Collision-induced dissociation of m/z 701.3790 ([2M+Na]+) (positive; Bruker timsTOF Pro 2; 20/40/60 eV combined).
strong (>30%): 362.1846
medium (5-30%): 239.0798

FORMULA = C20H25N3O2
SMILES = O=C(NCc1cccc(N2CCCC2=O)c1)N1CC2CC=CCC2C1
